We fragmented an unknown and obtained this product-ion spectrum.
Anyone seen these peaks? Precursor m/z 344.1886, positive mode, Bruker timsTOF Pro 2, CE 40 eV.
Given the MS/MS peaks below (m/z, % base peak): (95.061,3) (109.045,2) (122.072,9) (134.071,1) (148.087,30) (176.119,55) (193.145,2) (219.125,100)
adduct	[M+H]+
neutral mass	343.1808
precursor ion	C18H23FN5O+
fragments	219.125 C11H15N4O+; 176.119 C10H14N3+; 148.087 C8H10N3+; 122.072 C6H8N3+
diagnostic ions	109.045 = fluorobenzyl
formula	C18H22FN5O
rdbe	10
groups	aniline nitrogen, urea, benzene ring, piperidine, aryl fluoride
smiles	c1(C)ccc(N2CCCC(NC(=O)NCc3cccc(F)c3)C2)nn1
name	1-[(3-fluorophenyl)methyl]-3-[1-(6-methylpyridazin-3-yl)piperidin-3-yl]urea
